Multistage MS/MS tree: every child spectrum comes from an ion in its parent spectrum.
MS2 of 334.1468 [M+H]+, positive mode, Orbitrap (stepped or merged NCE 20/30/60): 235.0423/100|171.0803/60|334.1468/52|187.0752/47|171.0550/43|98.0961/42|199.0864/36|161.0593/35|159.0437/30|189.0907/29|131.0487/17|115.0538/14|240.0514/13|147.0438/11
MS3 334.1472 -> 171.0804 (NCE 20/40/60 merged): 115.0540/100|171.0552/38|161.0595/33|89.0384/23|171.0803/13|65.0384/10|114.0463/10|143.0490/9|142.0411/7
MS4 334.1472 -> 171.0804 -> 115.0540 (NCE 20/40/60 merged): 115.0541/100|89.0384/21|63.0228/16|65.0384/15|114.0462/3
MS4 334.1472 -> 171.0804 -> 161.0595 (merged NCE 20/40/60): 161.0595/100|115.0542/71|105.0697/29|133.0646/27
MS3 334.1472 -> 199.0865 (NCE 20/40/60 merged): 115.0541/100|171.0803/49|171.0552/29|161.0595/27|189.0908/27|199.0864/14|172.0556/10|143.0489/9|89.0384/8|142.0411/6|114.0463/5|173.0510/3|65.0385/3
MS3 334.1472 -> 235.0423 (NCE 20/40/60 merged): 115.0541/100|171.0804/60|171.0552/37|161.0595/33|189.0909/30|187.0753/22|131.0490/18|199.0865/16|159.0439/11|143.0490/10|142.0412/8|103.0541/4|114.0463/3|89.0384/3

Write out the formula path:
C18H24NO3S+ -(C6H13NO2S)-> C12H11O+ -(C3H4O)-> C9H7+
C18H24NO3S+ -(C6H13N)-> C12H11O3S+
1. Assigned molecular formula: C18H23NO3S
2. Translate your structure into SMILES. CCOc1ccc2cc(S(=O)(=O)N3CCCCCC3)ccc2c1
